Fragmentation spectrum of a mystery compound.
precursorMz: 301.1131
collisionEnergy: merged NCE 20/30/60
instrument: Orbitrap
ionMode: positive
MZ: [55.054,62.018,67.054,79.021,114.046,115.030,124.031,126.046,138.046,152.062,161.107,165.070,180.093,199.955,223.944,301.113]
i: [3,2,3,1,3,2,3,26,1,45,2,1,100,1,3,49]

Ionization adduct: [M+H]+. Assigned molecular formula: C12H17FN4O2S. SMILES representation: O=S(=O)(NC1CCCN(c2ncc(F)cn2)C1)C1CC1.
